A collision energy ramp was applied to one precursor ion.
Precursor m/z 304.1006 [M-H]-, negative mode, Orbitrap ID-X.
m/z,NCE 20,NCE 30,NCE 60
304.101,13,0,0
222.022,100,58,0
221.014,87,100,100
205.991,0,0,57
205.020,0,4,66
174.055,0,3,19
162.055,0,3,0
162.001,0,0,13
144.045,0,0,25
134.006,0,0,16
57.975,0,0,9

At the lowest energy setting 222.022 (C10H8NO3S-) is the base peak; at the highest, 221.014 (C10H7NO3S-) is.
Question: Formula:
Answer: C16H19NO3S
Question: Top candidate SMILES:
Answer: Cn1c(=O)c([S+]([O-])C2CCCCC2)c(O)c2ccccc21
